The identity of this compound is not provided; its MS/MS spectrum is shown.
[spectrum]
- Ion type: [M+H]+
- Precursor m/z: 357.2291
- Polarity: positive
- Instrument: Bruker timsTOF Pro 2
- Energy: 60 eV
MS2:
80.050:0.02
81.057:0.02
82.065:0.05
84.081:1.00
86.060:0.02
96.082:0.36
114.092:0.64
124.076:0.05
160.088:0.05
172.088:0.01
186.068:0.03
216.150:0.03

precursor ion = C20H29N4O2+
formula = C20H28N4O2
rdbe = 9
name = N-(3-tert-butyl-1-phenyl-1H-pyrazol-5-yl)-2-(3-hydroxy-3-methylpyrrolidin-1-yl)acetamide
smiles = CC1(O)CCN(CC(=O)Nc2cc(C(C)(C)C)nn2-c2ccccc2)C1
